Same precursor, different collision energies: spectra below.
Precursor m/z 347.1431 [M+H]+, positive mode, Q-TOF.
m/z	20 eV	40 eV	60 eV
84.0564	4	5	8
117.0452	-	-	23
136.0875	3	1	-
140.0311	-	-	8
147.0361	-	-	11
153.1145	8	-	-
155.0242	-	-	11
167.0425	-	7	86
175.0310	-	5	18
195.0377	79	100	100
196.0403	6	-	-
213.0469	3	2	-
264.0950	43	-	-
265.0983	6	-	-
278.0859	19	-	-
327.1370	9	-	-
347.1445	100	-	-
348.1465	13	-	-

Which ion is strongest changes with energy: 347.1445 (C16H17F2N6O+) at the low end, 195.0377 (C9H5F2N2O+) at the high end.
Fragments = 264.0950 C13H12F2N3O+; 195.0377 C9H5F2N2O+; 175.0310 C9H4FN2O+; 167.0425 C8H5F2N2+; 155.0242 C9H3N2O+; 117.0452 C7H5N2+
Formula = C16H16F2N6O
Smiles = Cn1cnnc1C1CCCN1C(=O)c1cccc2[nH]c(C(F)F)nc12
